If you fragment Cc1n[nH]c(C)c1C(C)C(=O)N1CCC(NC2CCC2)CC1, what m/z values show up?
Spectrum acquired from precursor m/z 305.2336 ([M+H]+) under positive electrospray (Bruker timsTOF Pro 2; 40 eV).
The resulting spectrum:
strong (>30%): 123.093 [C7H11N2+]
medium (5-30%): 84.081 [C5H10N+] 151.088 [C8H11N2O+]
weak (<5%): 177.140 [C11H17N2+]
